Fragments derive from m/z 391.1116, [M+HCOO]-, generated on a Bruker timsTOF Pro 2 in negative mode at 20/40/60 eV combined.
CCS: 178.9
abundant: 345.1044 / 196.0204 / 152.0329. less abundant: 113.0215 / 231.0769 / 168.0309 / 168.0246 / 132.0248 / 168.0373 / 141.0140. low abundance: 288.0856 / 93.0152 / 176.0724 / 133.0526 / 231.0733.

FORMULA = C18H16F2N2O3
SMILES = CN(C(=O)CNC(=O)c1ccc(F)c(F)c1)c1ccc2c(c1)CCO2
NAME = 2-[(3,4-difluorophenyl)formamido]-N-(2,3-dihydro-1-benzofuran-5-yl)-N-methylacetamide
